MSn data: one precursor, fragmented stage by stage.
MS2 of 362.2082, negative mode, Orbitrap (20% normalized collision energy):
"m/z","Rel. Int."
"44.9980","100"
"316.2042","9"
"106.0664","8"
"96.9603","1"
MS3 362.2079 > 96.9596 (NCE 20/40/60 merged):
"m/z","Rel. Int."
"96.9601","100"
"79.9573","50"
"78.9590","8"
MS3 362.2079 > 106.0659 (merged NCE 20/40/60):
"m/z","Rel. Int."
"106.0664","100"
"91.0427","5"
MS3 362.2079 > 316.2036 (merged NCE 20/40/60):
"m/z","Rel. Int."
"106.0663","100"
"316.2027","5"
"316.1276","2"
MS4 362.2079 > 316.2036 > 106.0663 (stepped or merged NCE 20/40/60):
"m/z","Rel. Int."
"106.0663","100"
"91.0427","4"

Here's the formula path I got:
C19H28N3O4- -(C12H20N2O4)-> C7H8N-
C19H28N3O4- -(CH2O2)-> C18H26N3O2- -(C11H18N2O2)-> C7H8N-
Precursor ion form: [M+HCOO]-. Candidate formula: C18H27N3O2. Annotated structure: Cc1cccc(NC(=O)NC2CCN(CC3CCOC3)CC2)c1.
